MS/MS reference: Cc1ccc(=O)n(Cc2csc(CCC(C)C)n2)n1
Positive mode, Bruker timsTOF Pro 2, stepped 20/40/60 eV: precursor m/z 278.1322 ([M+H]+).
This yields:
strong (>30%): 168.085 [C9H14NS+] 278.133 [C14H20N3OS+]
medium (5-30%): 70.997 112.023 [C5H6NS+] 125.030 [C6H7NS+]
weak (<5%): 81.071 98.098
